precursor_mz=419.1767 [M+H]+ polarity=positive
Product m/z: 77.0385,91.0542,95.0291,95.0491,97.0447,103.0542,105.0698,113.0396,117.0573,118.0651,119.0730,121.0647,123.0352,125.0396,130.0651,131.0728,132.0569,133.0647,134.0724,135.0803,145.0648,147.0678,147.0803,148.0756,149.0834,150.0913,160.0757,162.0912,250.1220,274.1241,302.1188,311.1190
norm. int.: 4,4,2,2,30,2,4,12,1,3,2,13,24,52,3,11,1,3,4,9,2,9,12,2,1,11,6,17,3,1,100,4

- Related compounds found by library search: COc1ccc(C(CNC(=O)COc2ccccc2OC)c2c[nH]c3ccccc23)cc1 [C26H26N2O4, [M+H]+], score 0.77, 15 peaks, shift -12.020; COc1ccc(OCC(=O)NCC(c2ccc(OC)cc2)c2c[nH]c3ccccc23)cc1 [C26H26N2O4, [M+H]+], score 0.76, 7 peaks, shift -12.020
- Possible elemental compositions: C25H23FN2O3 (+0.4 ppm), C15H32FN2O6PS (-2.0 ppm), C18H34ClF2O2PS (+4.9 ppm); 79 CHNOPSFCl formulas within 5 ppm
- Molecular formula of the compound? C25H23FN2O3
- Ion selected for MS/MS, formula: C25H24FN2O3+
- Major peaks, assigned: 302.1188 C17H17FNO3+, 125.0396 C7H6FO+, 97.0447 C6H6F+
- Groups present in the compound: amide, methoxy, benzene ring, indole, aryl fluoride
- Any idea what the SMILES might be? COc1ccc(C(CNC(=O)COc2ccc(F)cc2)c2c[nH]c3ccccc23)cc1
- Instrument: Orbitrap ID-X, MSn scans merged into one pseudo-MS2
- Which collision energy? merged NCE 15/20/40/60
